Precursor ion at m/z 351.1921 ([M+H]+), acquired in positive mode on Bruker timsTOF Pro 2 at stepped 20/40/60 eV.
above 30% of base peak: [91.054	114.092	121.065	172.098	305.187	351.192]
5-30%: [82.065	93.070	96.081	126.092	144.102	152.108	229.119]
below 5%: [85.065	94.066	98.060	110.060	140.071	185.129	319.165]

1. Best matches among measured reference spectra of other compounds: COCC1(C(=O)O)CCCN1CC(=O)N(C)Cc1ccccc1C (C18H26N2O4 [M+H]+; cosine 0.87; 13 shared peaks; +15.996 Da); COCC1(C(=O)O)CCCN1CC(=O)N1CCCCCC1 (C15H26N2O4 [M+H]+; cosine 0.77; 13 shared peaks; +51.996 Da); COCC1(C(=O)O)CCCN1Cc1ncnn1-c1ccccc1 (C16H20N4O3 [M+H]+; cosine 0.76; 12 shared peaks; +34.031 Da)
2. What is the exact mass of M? 350.1842
3. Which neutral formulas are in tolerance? C18H32ClFOS (+0.5 ppm), C18H26N2O5 (+1.9 ppm), C13H27ClN6O3 (+4.3 ppm); 43 CHNOPSFCl formulas within 10 ppm
4. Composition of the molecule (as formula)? C18H26N2O5
5. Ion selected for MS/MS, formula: C18H27N2O5+
6. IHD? 7
7. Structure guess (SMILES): COCC1(C(=O)O)CCCN1CC(=O)N(C)Cc1ccccc1OC
